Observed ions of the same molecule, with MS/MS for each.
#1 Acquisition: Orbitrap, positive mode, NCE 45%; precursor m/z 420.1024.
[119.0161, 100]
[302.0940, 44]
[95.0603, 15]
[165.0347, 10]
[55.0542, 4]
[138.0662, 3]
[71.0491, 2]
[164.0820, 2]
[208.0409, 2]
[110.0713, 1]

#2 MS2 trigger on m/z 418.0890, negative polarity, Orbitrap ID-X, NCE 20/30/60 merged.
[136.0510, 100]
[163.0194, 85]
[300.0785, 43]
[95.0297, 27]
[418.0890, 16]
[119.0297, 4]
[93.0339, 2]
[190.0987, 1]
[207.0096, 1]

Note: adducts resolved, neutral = 419.0951 from 420.1024 as [M+H]+, 419.0963 from 418.0890 as [M-H]-.
Give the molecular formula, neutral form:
C19H18FN3O5S
Main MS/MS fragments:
from the [M-H]- precursor, 300.0785 C15H11FN3O3-; 136.0510 C6H6N3O-; 119.0297 C8H4F-
Structure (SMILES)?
Cc1nn(C2CCS(=O)(=O)C2)c(C)c1NC(=O)c1cc(=O)c2ccc(F)cc2o1
